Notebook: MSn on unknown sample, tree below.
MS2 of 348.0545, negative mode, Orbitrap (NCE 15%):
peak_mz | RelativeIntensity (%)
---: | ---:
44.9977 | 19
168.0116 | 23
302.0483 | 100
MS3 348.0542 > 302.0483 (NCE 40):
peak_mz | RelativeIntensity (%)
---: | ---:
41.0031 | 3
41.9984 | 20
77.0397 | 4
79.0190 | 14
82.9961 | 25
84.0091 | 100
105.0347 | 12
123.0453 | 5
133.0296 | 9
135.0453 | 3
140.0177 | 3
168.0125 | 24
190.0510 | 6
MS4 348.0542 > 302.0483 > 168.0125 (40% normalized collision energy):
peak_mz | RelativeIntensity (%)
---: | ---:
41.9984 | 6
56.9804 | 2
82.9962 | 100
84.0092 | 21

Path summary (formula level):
C16H14NO6S- -(CH2O2)-> C15H12NO4S- -(C8H6O2)-> C7H6NO2S-
Question: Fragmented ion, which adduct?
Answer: [M+HCOO]-
Question: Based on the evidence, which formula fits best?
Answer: C15H13NO4S
Question: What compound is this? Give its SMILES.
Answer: O=C(NCC(O)c1ccc(-c2ccco2)o1)c1cccs1
